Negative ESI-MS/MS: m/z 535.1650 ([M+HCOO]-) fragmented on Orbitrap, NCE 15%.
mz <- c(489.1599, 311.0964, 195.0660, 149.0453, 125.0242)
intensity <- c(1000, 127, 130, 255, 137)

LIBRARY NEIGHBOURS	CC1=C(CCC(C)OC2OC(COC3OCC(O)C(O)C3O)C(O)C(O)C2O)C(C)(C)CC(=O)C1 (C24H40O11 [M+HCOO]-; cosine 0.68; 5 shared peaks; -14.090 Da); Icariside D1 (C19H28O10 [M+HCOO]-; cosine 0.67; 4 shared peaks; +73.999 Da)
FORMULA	C21H30O13
PRECURSOR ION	C22H31O15-
FRAGMENTS	489.1599 C21H29O13-, 311.0964 C11H19O10-, 195.0660 C10H11O4-, 149.0453 C5H9O5-, 125.0242 C6H5O3-
NEUTRAL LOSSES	CH2O2 (formic acid from the adduct) to 489.1599
CLASS	Organic oxygen compounds > Organooxygen compounds > Carbohydrates and carbohydrate conjugates
NAME	6'-O-beta-D-Apiofuranosylsweroside
SMILES	C1(O)C(OC2OC=C3C(=O)OCCC3C2C=C)OC(COC2OCC(O)(CO)C2O)C(O)C1O
MAIN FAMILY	Caprifoliaceae
